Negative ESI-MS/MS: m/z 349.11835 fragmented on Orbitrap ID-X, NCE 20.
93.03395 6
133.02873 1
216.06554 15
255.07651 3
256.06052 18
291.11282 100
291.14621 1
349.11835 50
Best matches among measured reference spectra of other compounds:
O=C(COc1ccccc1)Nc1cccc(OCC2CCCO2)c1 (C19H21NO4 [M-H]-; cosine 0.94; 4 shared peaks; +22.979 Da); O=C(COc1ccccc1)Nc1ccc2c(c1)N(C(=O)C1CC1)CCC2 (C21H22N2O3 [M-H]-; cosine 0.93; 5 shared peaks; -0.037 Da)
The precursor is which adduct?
[M-H]-
Provide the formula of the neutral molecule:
C20H18N2O4
MS2 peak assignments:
256.06052 C14H10NO4-; 255.07651 C14H11N2O3-; 93.03395 C6H5O-
Canonical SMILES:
O=C(COc1ccccc1)Nc1cccc(C(=O)NCc2ccco2)c1
